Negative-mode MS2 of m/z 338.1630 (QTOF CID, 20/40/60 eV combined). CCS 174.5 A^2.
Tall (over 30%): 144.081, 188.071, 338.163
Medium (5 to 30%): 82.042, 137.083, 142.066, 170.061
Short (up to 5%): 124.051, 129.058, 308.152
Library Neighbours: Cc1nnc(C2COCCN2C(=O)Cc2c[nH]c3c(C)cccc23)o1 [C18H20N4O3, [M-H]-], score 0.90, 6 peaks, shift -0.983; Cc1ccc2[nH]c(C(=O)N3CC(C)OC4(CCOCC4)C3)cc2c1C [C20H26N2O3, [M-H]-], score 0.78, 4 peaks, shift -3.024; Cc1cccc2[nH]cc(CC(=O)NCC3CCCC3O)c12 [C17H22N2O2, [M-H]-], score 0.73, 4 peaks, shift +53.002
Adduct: [M-H]-
Candidate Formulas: C18H21N5O2 (+2.2 ppm), C15H25ClF3N3 (+4.0 ppm), C15H31ClNO3P (-8.1 ppm), C13H19F2N9 (-8.5 ppm), C15H22F5N3 (-9.2 ppm); 33 CHNOPSFCl formulas within 10 ppm
Formula: C18H21N5O2
Precursor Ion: C18H20N5O2-
Smiles: Cc1cccc2[nH]cc(CC(=O)N3CCOCC3c3ncnn3C)c12
Name: 1-[3-(1-methyl-1H-1,2,4-triazol-5-yl)morpholin-4-yl]-2-(4-methyl-1H-indol-3-yl)ethan-1-one
